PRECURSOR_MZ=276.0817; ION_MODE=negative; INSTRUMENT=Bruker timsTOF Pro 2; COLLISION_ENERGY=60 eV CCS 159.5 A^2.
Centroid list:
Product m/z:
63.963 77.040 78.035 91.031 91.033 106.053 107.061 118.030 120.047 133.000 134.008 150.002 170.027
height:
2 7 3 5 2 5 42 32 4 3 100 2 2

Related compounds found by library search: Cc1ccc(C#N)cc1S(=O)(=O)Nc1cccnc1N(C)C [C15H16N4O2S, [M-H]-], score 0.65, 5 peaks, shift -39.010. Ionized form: [M-H]-. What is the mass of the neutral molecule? 277.0885. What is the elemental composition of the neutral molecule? C13H15N3O2S. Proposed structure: c1cc(C)c(NS(=O)(=O)c2ccccc2CN)cn1.
